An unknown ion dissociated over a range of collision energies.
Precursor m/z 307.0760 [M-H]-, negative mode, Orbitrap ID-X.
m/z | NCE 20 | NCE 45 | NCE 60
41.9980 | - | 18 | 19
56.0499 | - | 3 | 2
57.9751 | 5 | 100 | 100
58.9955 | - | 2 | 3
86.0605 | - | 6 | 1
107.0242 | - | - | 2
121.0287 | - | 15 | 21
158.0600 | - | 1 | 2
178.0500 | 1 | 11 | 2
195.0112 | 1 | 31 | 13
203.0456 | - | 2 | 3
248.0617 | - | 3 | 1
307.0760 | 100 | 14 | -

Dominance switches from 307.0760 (C14H15N2O4S-) to 57.9751 (CNS-) across the collision energy range.
{"fragments": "178.0500 C9H8NO3-; 121.0287 C7H5O2-; 57.9751 CNS-; 41.9980 CNO-", "formula": "C14H16N2O4S", "smiles": "COC(=O)c1cccc(C(=O)NC(=S)N2CCOCC2)c1"}
